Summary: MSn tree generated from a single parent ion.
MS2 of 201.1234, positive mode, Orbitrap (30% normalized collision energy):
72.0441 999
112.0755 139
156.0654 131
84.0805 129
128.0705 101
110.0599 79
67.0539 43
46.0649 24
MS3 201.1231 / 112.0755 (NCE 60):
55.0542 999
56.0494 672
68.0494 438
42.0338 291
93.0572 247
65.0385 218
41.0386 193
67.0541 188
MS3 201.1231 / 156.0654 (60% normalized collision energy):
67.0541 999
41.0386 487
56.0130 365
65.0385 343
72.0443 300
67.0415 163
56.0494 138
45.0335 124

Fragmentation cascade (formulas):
C9H17N2O3+, minus C3H7NO2 gives C6H10NO+
C9H17N2O3+, minus C2H7N gives C7H10NO3+
1. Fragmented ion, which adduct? [M+H]+
2. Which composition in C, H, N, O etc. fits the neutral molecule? C9H16N2O3
3. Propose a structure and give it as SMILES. C1CC(C(=O)O)CCN1C(=O)N(C)C
4. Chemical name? 1-(dimethylcarbamoyl)piperidine-4-carboxylic acid
